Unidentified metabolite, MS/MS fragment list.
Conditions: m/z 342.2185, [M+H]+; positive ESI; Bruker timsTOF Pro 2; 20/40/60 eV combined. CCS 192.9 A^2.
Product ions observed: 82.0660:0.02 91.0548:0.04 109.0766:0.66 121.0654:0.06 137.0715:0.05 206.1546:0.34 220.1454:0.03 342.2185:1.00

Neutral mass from [M+H]+: 342.2185 - 1.0073 = 341.2112 Da.
Of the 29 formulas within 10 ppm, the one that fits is C20H27N3O2 (+2.6 ppm, RDBE 9).
Fragment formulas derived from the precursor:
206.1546 C13H20NO+, loss of C7H8N2O
137.0715 C7H9N2O+, loss of C13H19NO
121.0654 C8H9O+, loss of C12H19N3O
109.0766 C6H9N2+, loss of C14H19NO2
91.0548 C7H7+, loss of C13H21N3O2; benzyl/tropylium
Explained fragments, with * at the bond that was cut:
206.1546 *N1CCC(Cc2ccccc2OC)CC1
137.0715 *C(=O)Cc1cnn(C)c1C
121.0654 *Cc1ccccc1OC
109.0766 *Cc1cnn(C)c1C
Output: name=2-(1,5-dimethyl-1H-pyrazol-4-yl)-1-{4-[(2-methoxyphenyl)methyl]piperidin-1-yl}ethan-1-one; formula=C20H27N3O2; smiles=COc1ccccc1CC1CCN(C(=O)Cc2cnn(C)c2C)CC1
